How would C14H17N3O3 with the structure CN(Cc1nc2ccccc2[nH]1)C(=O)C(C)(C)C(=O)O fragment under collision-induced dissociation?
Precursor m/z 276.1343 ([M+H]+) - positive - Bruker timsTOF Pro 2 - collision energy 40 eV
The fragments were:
{"peaks": [[104.0500, 7], [119.0609, 12, "C7H7N2+"], [131.0611, 100, "C8H7N2+"], [162.1030, 2, "C9H12N3+"], [173.1080, 2]]}
Ion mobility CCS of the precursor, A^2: 161.7
